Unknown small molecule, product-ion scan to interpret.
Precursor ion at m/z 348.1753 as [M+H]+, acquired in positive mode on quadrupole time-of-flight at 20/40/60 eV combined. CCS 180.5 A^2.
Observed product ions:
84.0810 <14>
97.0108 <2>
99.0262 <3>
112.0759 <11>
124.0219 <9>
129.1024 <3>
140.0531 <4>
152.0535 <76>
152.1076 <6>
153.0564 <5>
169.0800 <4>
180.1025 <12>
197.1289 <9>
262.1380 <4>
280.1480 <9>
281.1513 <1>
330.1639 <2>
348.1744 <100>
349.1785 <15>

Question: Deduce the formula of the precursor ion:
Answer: C18H26N3O2S+
Question: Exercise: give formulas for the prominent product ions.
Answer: 280.1480 C14H22N3OS+; 180.1025 C10H14NO2+; 152.0535 C8H10NS+; 112.0759 C6H10NO+; 84.0810 C5H10N+
Question: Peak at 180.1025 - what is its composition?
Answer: C10H14NO2+
Question: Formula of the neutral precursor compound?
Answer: C18H25N3O2S
Question: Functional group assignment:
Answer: amide, piperidine, thiazole
Question: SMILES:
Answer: O=C(NCCc1nc(C2CC2)cs1)C1CCCN(C(=O)C2CC2)C1
